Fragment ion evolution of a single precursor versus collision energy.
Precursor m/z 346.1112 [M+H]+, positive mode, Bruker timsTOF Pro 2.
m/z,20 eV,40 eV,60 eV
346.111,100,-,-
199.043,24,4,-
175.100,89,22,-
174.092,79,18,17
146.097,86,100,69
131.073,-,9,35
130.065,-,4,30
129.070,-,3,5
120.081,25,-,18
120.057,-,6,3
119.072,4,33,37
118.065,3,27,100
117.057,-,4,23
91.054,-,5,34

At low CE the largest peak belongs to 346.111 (C18H20NO4S+); by high CE, 118.065 (C8H8N+) is largest.
1. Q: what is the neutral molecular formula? C18H19NO4S
2. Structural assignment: CC(Oc1ccc(S(C)(=O)=O)cc1)C(=O)N1CCc2ccccc21
